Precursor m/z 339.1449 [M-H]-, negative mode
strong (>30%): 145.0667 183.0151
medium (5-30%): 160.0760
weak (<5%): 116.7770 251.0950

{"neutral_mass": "340.1535", "candidate_formulas": "C14H16N10O (+3.9 ppm), C18H20N4O3 (-4.0 ppm), C11H20N10OS (-6.0 ppm), C16H25N2O4P (-8.9 ppm); 50 CHNOPSFCl formulas within 10 ppm", "formula": "C18H20N4O3", "groups": "amide; benzene ring; morpholine; furan", "smiles": "CCc1oc2ccccc2c1C(=O)N1CCOC(c2nc(C)n[nH]2)C1", "instrument": "Bruker timsTOF Pro 2", "collision_energy": "60 eV", "ccs": "209.6"}
